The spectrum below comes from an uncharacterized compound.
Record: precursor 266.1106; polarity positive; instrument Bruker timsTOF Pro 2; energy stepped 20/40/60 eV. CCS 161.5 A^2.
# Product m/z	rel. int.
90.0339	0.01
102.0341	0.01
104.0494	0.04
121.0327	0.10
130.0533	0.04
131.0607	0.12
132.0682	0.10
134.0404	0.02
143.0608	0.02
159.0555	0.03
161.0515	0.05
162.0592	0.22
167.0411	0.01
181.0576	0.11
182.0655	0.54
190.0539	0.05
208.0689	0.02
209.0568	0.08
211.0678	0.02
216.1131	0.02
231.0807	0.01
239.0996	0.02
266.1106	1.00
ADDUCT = [M+H]+
NEUTRAL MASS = 265.1027
PRECURSOR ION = C13H14F2N3O+
FORMULA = C13H13F2N3O
GROUPS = amide, benzene ring, imidazole
SMILES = Cn1c(C(F)F)nc2cc(C(=O)NC3CC3)ccc21
